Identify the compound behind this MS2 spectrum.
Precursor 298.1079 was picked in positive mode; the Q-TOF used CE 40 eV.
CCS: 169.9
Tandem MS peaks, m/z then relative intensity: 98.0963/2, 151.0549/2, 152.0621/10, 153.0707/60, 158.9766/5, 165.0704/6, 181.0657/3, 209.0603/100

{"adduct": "[M+H]+", "neutral_mass": "297.1001", "fragments": "209.0603 C14H9O2+, 181.0657 C13H9O+, 165.0704 C13H9+, 153.0707 C12H9+, 152.0621 C12H8+", "formula": "C17H15NO4", "rdbe": "11", "groups": "carboxylic acid; amide; benzene ring; furan", "smiles": "Cc1c(C(=O)NCCC(=O)O)oc2c1ccc1ccccc12"}
